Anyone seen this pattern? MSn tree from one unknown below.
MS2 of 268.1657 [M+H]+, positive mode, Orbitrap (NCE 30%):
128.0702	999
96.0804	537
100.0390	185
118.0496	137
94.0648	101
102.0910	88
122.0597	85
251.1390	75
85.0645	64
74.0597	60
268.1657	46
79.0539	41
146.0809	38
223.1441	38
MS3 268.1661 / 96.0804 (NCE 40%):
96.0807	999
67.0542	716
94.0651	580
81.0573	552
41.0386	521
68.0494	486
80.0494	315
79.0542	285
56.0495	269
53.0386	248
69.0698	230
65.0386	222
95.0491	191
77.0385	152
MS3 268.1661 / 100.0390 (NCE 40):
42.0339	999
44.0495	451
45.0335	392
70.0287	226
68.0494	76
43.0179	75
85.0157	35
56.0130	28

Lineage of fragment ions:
C13H22N3O3+, minus C7H12N2O3 gives C6H10N+
C13H22N3O3+, minus C9H16N2O gives C4H6NO2+
Formula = C13H21N3O3
Smiles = O=C(C(=O)N1CC(N)C2(CC2)C1)N1CCC(OC)C1
